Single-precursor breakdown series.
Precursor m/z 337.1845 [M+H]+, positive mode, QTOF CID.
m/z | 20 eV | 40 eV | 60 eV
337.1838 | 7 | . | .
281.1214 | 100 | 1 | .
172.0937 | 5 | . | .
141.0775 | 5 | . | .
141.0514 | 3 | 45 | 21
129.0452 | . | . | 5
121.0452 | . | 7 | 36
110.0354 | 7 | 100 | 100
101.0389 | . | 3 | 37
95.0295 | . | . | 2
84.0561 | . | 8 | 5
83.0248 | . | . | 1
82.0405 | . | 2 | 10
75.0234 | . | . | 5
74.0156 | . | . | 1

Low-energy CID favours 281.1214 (C13H15F2N4O+), whereas high-energy CID favours 110.0354 (C4H4N3O+).
FORMULA	C17H22F2N4O
SMILES	CC(c1cc(F)ccc1F)N(C)C(=O)Nc1cnn(C(C)(C)C)c1
